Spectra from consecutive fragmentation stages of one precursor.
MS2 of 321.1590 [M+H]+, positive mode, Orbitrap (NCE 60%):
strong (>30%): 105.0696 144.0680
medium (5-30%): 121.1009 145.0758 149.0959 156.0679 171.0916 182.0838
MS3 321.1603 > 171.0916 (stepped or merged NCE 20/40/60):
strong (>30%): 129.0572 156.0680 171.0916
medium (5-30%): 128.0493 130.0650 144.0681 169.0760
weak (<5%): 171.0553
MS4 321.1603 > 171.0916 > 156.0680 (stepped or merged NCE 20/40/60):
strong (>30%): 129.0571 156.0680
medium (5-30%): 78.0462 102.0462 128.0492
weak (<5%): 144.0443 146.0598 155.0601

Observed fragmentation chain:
C20H21N2O2+ -(C9H10O2)-> C11H11N2+ -(CH3)-> C10H8N2+
Suggest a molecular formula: C20H20N2O2. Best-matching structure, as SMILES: Cc1ccc(OC(C)C(=O)Nc2cccc3cccnc23)c(C)c1.
